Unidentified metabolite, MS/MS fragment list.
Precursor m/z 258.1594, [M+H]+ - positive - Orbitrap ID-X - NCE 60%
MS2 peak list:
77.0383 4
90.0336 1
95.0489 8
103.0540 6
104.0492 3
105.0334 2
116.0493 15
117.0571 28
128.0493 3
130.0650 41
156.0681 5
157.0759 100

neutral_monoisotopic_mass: 257.1528. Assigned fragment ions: 157.0759 C10H9N2+; 156.0681 C10H8N2+; 95.0489 C6H7O+; 77.0383 C6H5+. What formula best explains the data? C15H19N3O. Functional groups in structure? alcohol, tertiary amine, benzene ring, piperidine, pyrazole. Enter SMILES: OC1CCN(Cc2ccn(-c3ccccc3)n2)CC1.
